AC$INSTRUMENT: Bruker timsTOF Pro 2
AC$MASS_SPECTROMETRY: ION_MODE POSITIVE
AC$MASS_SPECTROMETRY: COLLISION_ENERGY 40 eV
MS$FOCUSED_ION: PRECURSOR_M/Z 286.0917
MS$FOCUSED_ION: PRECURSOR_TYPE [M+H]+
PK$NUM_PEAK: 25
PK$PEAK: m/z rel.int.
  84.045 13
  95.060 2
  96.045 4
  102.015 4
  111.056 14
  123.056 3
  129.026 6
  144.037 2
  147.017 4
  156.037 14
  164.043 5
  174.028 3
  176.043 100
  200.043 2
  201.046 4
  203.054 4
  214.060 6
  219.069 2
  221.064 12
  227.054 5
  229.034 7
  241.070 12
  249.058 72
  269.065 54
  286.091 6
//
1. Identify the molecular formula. C11H10F3N5O
2. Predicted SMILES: Cc1cc(=O)[nH]c(CNc2nccc(C(F)(F)F)n2)n1
